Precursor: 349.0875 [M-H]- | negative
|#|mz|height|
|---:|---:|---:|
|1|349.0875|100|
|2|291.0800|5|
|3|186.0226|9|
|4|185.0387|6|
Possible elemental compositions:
C12H17F2N4O4P (-2.2 ppm), C16H18N2O5S (+3.2 ppm), C11H16ClF5N4O (+4.3 ppm), C11H24FO7PS (-4.7 ppm), C13H22ClF3O3S (+5.0 ppm); 56 CHNOPSFCl formulas within 5 ppm
Formula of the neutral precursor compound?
C16H18N2O5S
Q: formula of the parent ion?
C16H17N2O5S-
Groups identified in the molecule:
ester; amide; methoxy; benzene ring; thiazole
What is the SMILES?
CCOC(=O)Cc1csc(NC(=O)COc2ccc(OC)cc2)n1
Which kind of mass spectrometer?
Orbitrap ID-X
Collision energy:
20% (normalized)
